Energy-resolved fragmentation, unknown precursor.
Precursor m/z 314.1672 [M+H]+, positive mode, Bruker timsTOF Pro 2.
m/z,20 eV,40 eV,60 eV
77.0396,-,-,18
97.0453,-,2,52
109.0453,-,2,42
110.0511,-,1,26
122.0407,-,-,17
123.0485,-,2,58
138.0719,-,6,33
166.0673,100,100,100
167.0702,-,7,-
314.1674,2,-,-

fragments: 166.0673 C9H9FNO+, 138.0719 C8H9FN+, 123.0485 C7H6FN+, 122.0407 C7H5FN+, 109.0453 C7H6F+, 97.0453 C6H6F+
formula: C18H20FN3O
smiles: CN(C)c1ccc(C(=O)N(Cc2ccccn2)C2CC2)c(F)c1
name: N-cyclopropyl-4-(dimethylamino)-2-fluoro-N-[(pyridin-2-yl)methyl]benzamide
